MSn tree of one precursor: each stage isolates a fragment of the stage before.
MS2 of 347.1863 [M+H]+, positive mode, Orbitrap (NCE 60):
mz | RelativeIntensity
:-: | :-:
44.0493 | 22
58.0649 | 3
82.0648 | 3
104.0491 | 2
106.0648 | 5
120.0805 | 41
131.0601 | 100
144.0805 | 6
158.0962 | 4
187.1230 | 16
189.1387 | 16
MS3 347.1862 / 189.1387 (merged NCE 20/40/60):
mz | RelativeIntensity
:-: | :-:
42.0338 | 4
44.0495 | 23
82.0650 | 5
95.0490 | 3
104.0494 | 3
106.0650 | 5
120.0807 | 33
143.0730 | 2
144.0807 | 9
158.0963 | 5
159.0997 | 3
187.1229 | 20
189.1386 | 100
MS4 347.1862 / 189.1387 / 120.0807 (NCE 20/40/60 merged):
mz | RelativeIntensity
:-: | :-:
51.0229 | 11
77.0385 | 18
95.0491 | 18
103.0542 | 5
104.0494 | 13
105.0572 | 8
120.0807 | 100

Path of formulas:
C21H23N4O+, minus C9H6N2O gives C12H17N2+, minus C4H7N gives C8H10N+
Elemental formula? C21H22N4O
Can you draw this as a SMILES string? O=C(Cc1ccc2[nH]ncc2c1)N1CC2CN(c3ccccc3)CC2C1
